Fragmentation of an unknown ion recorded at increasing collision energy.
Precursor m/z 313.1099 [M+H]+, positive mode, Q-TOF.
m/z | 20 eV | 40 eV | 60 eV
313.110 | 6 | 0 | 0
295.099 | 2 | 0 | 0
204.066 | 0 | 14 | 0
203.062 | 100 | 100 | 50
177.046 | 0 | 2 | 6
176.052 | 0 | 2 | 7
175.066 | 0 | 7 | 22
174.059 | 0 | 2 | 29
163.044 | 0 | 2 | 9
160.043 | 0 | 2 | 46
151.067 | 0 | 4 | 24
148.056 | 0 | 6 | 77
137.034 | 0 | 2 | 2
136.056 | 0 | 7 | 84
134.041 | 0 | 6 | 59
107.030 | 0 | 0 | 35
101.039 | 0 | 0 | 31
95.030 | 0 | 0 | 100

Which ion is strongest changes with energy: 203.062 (C11H8FN2O+) at the low end, 95.030 (C6H4F+) at the high end.
Question: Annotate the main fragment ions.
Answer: 203.062 C11H8FN2O+, 175.066 C10H8FN2+, 174.059 C10H7FN2+, 160.043 C9H5FN2+, 95.030 C6H4F+
Question: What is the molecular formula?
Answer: C16H13FN4O2
Question: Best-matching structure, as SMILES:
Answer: Cc1c(C(=O)Nc2cccnc2O)cnn1-c1ccc(F)cc1
